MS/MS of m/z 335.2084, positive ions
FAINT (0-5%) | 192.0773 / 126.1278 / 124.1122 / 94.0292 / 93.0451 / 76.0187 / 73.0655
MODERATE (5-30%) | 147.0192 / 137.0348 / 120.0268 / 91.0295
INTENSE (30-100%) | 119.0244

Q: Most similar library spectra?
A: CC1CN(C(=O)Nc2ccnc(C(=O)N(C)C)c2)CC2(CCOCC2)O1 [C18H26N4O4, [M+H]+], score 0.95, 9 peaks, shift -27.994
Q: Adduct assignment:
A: [M+H]+
Q: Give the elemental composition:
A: C17H26N4O3
Q: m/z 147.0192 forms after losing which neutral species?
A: C10H24N2O
Q: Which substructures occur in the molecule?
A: amide; urea; pyridine; morpholine
Q: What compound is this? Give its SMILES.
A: CN(C)C(=O)c1cc(NC(=O)N2CC(C)(C)OC(C)(C)C2)ccn1
Q: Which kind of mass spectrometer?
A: Bruker timsTOF Pro 2
Q: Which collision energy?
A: 60 eV
Q: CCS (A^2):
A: 188.2
